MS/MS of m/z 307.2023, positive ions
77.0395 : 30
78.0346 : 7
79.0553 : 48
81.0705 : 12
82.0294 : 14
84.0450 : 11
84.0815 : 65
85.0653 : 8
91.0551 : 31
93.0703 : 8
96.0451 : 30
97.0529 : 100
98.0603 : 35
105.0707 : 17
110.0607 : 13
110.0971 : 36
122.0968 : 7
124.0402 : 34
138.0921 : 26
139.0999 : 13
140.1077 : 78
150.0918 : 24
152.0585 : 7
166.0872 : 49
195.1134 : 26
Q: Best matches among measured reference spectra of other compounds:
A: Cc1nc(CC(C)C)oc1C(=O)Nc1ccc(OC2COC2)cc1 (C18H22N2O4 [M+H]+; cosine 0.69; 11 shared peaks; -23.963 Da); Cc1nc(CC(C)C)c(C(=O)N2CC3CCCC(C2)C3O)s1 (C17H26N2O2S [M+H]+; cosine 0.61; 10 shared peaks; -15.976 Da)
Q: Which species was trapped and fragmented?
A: [M+H]+
Q: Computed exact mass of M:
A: 306.1943
Q: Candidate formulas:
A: C17H26N2O3 (+2.2 ppm), C17H29ClF2 (+8.0 ppm), C12H24F2N6O (-9.6 ppm); 14 CHNOPSFCl formulas within 10 ppm
Q: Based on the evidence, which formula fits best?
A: C17H26N2O3
Q: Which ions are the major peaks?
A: 140.1077 C8H14NO+, 97.0529 C5H7NO+, 84.0815 C5H10N+
Q: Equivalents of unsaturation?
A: 6
Q: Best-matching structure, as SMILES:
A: C1(O)CCN(C(=O)c2oc(CC(C)C)nc2C)C12CCCC2
Q: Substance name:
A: 1-[4-methyl-2-(2-methylpropyl)-1,3-oxazole-5-carbonyl]-1-azaspiro[4.4]nonan-4-ol
Q: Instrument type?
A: Bruker timsTOF Pro 2
Q: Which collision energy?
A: 60 eV
Q: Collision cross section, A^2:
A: 180.9
